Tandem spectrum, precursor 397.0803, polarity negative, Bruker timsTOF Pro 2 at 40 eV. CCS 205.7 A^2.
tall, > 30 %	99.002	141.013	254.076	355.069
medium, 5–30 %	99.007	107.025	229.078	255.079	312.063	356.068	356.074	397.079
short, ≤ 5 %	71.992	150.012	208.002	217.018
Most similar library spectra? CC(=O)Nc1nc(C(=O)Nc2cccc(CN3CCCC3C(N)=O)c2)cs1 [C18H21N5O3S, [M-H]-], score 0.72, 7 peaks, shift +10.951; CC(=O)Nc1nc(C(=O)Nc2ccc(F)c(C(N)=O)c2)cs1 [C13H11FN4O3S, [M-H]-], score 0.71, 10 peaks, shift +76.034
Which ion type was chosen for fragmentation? [M-H]-
Computed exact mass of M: 398.0871
Formula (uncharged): C19H18N4O2S2
Assign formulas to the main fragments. 355.069 C17H15N4OS2-, 312.063 C16H14N3S2-, 208.002 C8H6N3S2-, 141.013 C5H5N2OS-, 99.002 C3H3N2S-
Which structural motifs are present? amide; benzene ring; thiazole
Which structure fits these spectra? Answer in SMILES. O=C(Nc1nc2c(s1)CC(c1ccccc1)CC2)c1csc(NC(C)=O)n1
